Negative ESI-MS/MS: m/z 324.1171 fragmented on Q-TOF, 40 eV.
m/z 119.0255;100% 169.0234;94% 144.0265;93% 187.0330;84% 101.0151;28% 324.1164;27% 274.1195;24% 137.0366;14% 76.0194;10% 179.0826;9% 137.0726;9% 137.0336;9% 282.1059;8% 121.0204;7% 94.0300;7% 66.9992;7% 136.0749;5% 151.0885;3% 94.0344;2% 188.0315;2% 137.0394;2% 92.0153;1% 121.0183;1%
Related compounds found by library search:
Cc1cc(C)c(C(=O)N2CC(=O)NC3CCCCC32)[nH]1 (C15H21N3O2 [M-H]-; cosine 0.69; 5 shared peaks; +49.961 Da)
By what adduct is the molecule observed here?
[M-H]-
Formula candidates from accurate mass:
C16H21FNO3P (+0.2 ppm), C15H17F2N3O3 (+1.8 ppm), C18H16FN3O2 (+5.3 ppm), C15H17F6N (-6.6 ppm); 45 CHNOPSFCl formulas within 10 ppm
Elemental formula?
C15H17F2N3O3
Assign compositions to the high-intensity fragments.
274.1195 C14H16N3O3-; 187.0330 C7H5F2N2O2-; 179.0826 C9H11N2O2-; 169.0234 C7H3F2N2O-; 144.0265 C6H4F2NO-; 137.0726 C7H9N2O-; 119.0255 C6H3N2O-; 76.0194 C5H2N-
Annotated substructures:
amide; lactam; pyridine
Deduced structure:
O=C1CC2(NC(=O)c3ccc(OC(F)F)nc3)CCCCC2N1
Name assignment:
rac-N-[(3aR,7aS)-2-oxo-octahydro-1H-indol-3a-yl]-6-(difluoromethoxy)pyridine-3-carboxamide
